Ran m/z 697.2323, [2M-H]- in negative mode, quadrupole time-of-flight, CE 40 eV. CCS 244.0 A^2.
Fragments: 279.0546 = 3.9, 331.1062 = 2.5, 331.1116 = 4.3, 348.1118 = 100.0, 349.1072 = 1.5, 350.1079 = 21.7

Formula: C17H20ClN3O3
Rdbe: 9
Smiles: O=C1CNC(=O)N1CC(=O)NC1(c2ccc(Cl)cc2)CCCCC1
